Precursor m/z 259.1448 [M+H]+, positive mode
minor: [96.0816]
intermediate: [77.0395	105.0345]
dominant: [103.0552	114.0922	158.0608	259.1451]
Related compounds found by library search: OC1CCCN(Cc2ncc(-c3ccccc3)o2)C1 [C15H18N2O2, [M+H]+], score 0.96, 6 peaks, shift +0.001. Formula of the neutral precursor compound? C15H18N2O2. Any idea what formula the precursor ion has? C15H19N2O2+. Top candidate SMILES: OC1CCN(Cc2ncc(-c3ccccc3)o2)CC1. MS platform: Bruker timsTOF Pro 2. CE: 20/40/60 eV combined. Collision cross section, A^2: 164.5.
